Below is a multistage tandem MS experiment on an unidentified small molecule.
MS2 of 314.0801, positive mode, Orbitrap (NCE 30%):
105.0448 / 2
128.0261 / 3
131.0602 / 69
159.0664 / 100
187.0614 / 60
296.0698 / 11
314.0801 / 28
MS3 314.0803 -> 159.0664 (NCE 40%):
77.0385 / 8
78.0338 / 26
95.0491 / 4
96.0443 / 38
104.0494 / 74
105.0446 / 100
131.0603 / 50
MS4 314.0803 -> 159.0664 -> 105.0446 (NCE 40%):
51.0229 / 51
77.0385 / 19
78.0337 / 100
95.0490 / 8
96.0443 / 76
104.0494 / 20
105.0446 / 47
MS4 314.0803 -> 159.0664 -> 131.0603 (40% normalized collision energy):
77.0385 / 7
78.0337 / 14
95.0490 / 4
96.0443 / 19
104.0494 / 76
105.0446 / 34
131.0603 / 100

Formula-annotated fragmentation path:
C15H13ClN5O+ -(C7H6ClNO)-> C8H7N4+ -(C2H2N2)-> C6H5N2+
C15H13ClN5O+ -(C7H6ClNO)-> C8H7N4+ -(N2)-> C8H7N2+
{"adduct": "[M+H]+", "formula": "C15H12ClN5O", "smiles": "n1c(-c2ccccn2)n[nH]c1CC(=O)Nc1ccc(Cl)cc1"}
